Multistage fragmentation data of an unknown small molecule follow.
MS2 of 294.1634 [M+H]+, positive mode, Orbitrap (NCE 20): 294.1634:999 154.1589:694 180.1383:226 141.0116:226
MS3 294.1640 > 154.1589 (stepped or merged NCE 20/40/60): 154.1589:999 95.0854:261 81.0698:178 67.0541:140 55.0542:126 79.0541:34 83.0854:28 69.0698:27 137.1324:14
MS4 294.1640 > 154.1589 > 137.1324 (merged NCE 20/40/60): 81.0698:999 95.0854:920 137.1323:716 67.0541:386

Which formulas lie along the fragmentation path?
C15H24N3OS+ -(C5H4N2OS)-> C10H20N+ -(H3N)-> C10H17+
{"formula": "C15H23N3OS", "smiles": "Cc1csc(NC(=O)N2CCCC3(CCCCC3)C2)n1"}
